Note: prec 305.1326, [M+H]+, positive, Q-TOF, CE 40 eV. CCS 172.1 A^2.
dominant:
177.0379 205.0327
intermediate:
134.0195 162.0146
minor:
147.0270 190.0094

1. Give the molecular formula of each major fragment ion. 205.0327 C11H9O2S+; 177.0379 C10H9OS+; 134.0195 C8H6S+
2. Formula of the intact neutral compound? C16H20N2O2S
3. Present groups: amide, methoxy, primary amine, benzene ring, piperidine, thiophene
4. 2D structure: COc1ccc2sc(C(=O)N3CCC(N)CC3)c(C)c2c1
5. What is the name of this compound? 1-(5-methoxy-3-methyl-1-benzothiophene-2-carbonyl)piperidin-4-amine
